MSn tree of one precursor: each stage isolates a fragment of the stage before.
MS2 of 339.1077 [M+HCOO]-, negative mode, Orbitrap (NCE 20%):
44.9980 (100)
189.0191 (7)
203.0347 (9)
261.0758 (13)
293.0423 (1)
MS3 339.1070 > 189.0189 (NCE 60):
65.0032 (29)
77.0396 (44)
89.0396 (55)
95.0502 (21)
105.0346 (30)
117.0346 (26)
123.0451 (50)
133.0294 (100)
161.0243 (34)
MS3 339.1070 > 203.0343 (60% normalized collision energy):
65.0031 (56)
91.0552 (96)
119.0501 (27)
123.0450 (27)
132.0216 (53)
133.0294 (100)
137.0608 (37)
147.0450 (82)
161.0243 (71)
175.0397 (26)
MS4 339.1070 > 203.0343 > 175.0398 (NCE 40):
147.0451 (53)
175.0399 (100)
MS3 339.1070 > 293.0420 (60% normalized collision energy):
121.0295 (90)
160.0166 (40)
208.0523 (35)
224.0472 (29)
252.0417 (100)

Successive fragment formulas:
C16H19O8- -(C6H14O4)-> C10H5O4-
C16H19O8- -(C5H12O4)-> C11H7O4- -(CO)-> C10H7O3-
So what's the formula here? C15H18O6. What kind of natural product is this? Shikimates and Phenylpropanoids; Coumarins. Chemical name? Angelitriol. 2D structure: OC(c1cc2ccc(=O)oc2cc1OC)C(O)C(C)(C)O. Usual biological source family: Apiaceae.
